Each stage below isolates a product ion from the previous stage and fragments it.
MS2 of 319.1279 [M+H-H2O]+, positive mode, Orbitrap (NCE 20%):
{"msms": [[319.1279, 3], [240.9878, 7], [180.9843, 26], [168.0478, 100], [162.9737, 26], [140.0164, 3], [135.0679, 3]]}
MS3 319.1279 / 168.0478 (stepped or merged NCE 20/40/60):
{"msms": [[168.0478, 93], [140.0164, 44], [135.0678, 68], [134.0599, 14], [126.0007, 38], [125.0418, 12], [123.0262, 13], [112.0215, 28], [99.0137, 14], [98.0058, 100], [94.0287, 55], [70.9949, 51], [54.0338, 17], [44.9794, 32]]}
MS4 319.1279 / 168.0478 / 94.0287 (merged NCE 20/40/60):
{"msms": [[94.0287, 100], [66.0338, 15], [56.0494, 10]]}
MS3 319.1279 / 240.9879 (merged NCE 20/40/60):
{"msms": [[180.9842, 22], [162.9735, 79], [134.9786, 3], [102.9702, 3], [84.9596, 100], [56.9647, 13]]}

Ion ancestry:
C17H20FN2OS+, minus C9H10FN gives C8H10NOS+
Formula: C17H21FN2O2S
Smiles: CC(O)(CNCc1cnc(C2CCCO2)s1)c1ccc(F)cc1
